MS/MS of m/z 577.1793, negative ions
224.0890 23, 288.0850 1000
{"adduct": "[2M-H]-", "formula": "C13H14F3NO3", "precursor_ion": "C26H27F6N2O6-", "fragments": "288.0850 C13H13F3NO3-", "smiles": "c1c(C)ccc(C)c1C(=O)NC(CC(=O)O)C(F)(F)F", "instrument": "Bruker timsTOF Pro 2", "collision_energy": "20 eV", "ccs": "213.2"}
